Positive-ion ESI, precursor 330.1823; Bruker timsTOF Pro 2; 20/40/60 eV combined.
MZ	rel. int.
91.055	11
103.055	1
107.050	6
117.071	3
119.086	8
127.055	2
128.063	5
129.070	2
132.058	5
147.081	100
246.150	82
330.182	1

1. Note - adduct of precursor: [M+H]+
2. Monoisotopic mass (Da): 329.1739
3. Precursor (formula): C18H24N3O3+
4. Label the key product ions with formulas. 246.150 C15H20NO2+, 147.081 C10H11O+, 132.058 C7H6N3+, 128.063 C10H8+, 119.086 C9H11+, 107.050 C7H7O+, 91.055 C7H7+
5. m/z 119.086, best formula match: C9H11+
6. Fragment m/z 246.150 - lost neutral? C3H4N2O
7. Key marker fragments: 107.050 = hydroxybenzyl; 91.055 = benzyl/tropylium
8. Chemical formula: C18H23N3O3
9. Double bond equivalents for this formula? 9
10. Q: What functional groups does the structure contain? tertiary amine, benzene ring, morpholine
11. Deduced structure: Cc1noc(C2C(C)OCCN2CCc2ccc3c(c2)CCO3)n1
